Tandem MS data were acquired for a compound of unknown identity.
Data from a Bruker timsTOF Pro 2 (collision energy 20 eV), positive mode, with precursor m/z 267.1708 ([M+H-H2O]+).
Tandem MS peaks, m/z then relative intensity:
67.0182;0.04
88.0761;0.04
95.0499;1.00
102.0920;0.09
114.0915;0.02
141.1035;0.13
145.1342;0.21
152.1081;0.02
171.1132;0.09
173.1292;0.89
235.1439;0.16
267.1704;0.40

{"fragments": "235.1439 C13H19N2O2+, 173.1292 C8H17N2O2+, 171.1132 C8H15N2O2+, 145.1342 C7H17N2O+, 141.1035 C7H13N2O+, 102.0920 C5H12NO+, 95.0499 C6H7O+, 88.0761 C4H10NO+", "formula": "C14H24N2O4", "rdbe": "4", "smiles": "COCCN1CCCN(C(=O)CC2(O)CCC2)CC1=O"}
